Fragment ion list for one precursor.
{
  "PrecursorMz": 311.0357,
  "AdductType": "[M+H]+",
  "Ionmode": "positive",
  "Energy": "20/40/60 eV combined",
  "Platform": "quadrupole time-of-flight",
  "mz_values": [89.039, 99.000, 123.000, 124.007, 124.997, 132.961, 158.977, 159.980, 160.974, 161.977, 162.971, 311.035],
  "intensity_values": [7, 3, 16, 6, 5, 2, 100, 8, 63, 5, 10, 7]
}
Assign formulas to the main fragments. 158.977 C7H5Cl2+; 124.007 C7H5Cl+; 123.000 C7H4Cl+; 89.039 C7H5+
Ion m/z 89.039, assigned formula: C7H5+
What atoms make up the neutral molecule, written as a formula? C14H12Cl2N2O2
Annotation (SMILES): CC(=O)Nc1ccc(=O)n(Cc2ccc(Cl)c(Cl)c2)c1
